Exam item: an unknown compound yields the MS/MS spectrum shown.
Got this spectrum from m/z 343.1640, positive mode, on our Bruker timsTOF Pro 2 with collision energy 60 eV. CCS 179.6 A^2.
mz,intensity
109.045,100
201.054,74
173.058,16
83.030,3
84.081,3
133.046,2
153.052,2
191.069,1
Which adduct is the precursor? [M+H]+. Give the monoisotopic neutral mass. 342.1555. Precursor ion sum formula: C17H22F3N2O2+. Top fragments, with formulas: 201.054 C10H8F3O+; 173.058 C9H8F3+; 84.081 C5H10N+. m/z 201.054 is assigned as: C10H8F3O+. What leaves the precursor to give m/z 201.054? C7H14N2O. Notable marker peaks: 84.081 = tetrahydropyridinium (piperidine type). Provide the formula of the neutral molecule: C17H21F3N2O2. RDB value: 7. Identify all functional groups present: amide; benzene ring; piperidine; trifluoromethyl. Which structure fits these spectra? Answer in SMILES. NC(=O)CC1CCCCN1C(=O)c1ccc(CCC(F)(F)F)cc1. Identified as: 2-{1-[4-(3,3,3-trifluoropropyl)benzoyl]piperidin-2-yl}acetamide.
